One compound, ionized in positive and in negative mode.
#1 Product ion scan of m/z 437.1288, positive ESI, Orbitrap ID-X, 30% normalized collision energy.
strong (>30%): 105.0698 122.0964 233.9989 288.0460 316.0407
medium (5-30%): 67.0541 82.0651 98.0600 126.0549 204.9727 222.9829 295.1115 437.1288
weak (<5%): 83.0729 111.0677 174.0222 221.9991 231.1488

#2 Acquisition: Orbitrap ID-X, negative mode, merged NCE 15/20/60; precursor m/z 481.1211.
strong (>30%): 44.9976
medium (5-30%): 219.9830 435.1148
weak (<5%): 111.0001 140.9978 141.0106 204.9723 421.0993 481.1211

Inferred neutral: 436.1215 from 437.1288 as [M+H]+, 436.1229 from 481.1211 as [M+HCOO]-
Formula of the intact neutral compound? C21H25ClN2O4S. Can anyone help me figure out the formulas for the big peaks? from the [M+HCOO]- precursor, 435.1148 C21H24ClN2O4S-; 219.9830 C7H7ClNO3S-. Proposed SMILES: COc1ccc(Cl)cc1S(=O)(=O)N1CCC(C(=O)NCCc2ccccc2)CC1.
